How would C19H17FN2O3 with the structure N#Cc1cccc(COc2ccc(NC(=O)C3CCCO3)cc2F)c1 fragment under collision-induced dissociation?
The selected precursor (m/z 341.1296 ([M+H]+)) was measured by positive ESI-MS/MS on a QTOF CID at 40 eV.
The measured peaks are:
**s (>30%)** 116.0504 / 71.0507
**m (5-30%)** 127.0434 / 179.0388 / 207.0699 / 89.0395 / 126.0359 / 179.0743 / 151.0439 / 243.0945
**w (<5%)** 153.0231 / 137.0277
